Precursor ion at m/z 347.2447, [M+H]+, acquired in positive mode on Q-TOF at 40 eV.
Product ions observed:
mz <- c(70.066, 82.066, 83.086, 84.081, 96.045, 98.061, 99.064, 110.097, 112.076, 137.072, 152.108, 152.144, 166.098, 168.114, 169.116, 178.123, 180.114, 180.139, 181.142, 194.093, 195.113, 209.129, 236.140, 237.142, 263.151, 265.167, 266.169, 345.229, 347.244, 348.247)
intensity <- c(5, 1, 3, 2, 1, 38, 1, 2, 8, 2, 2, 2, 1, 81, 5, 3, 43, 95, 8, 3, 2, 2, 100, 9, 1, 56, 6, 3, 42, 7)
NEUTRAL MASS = 346.2369
PRECURSOR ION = C19H31N4O2+
FRAGMENTS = 236.140 C12H18N3O2+, 180.139 C11H18NO+, 168.114 C8H14N3O+
DIAGNOSTIC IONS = 70.066 = pyrrolinium (proline/pyrrolidine immonium)
FORMULA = C19H30N4O2
RDBE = 7
GROUPS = amide; tertiary amine; piperidine; pyrrolidine
SMILES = Cc1noc(C2CCN(C(=O)C3CCN(C4CCCCC4)C3)CC2)n1
